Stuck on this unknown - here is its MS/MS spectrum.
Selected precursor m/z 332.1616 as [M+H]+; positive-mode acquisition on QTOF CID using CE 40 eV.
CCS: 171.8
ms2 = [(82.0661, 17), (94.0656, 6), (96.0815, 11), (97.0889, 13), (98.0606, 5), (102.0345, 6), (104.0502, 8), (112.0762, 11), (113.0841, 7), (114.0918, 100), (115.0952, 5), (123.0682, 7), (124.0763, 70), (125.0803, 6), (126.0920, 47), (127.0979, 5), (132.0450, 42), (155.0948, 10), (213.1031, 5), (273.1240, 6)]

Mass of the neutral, [M+H]+ basis: 332.1616 - 1.0073 = 331.1543 Da
formula_candidates=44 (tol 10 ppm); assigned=C17H21N3O4; error=+3.4 ppm; rdbe=9
Sub-formulas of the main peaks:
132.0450 C8H6NO+, loss of C9H16N2O3
126.0920 C7H12NO+, loss of C10H10N2O3
124.0763 C7H10NO+, loss of C10H12N2O3
114.0918 C6H12NO+, loss of C11H10N2O3
82.0661 C5H8N+, loss of C12H14N2O4
So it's CNC(=O)C1(COC)CCCN1C(=O)COc1ccccc1C#N, which fits C17H21N3O4.
